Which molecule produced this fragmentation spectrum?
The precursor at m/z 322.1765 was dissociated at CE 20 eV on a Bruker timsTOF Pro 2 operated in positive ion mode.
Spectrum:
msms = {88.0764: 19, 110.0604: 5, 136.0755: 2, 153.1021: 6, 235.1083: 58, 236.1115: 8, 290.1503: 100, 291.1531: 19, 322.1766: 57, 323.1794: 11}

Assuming [M+H]+, what neutral mass results? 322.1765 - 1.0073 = 321.1692 Da.
The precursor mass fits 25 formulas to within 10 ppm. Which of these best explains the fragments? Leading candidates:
C9H23N9O2S -1.0 ppm, 83%
C16H23N3O4 +1.1 ppm, 83%
C14H25F2N3OS +1.8 ppm, 83%
C10H24N7O3P +4.4 ppm, 83%
C9H20FN9O3 +5.9 ppm, 83%
Result: C16H23N3O4 (+1.1 ppm, RDBE 7). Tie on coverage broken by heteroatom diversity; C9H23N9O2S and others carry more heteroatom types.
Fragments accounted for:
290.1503 C15H20N3O3+, loss of methanol (CH4O)
235.1083 C12H15N2O3+, loss of C4H9NO
153.1021 C8H13N2O+, loss of C8H11NO3
110.0604 C6H8NO+, loss of C10H16N2O3
88.0764 C4H10NO+, loss of C12H14N2O3
Bond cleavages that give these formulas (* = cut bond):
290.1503 *CCN1CC(C(=O)N2CCCC2c2cc(C)no2)CC1=O
235.1083 *C(=O)CC(*)C(=O)N1CCCC1c1cc(C)no1
153.1021 *N1CCCC1c1cc(C)no1
88.0764 *CN(*)CCOC
With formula C16H23N3O4, the structure that explains the spectrum is COCCN1CC(C(=O)N2CCCC2c2cc(C)no2)CC1=O.
